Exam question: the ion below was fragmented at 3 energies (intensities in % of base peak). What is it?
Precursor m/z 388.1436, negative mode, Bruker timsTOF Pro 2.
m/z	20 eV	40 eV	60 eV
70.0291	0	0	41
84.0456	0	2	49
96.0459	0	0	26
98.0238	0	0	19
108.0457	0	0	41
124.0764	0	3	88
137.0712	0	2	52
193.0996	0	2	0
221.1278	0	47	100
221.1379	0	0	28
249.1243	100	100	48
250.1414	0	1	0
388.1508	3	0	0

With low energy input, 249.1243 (C13H17N2O3-) is the prominent product ion; with high energy input, 221.1278 (C12H17N2O2-) is.
Question: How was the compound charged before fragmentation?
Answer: [M-H]-
Question: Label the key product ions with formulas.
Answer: 249.1243 C13H17N2O3-; 221.1278 C12H17N2O2-; 137.0712 C7H9N2O-; 124.0764 C7H10NO-; 108.0457 C6H6NO-; 98.0238 C4H4NO2-; 96.0459 C5H6NO-; 84.0456 C4H6NO-
Question: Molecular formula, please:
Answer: C20H24ClN3O3
Question: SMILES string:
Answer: O=C(NC1CCN(C(=O)C2CC2)CC1)C1CC(=O)N(c2cccc(Cl)c2)C1
